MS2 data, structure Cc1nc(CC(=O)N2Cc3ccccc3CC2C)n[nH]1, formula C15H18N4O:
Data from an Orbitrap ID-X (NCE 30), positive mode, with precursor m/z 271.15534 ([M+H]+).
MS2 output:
>30%: 148.11183 [C10H14N+]
5-30%: 96.05540 [C4H6N3+]; 114.06597; 124.05032 [C5H6N3O+]; 131.08534 [C10H11+]; 271.15537 [C15H19N4O+]
<5%: 44.04944 [C2H6N+]; 167.09267 [C7H11N4O+]
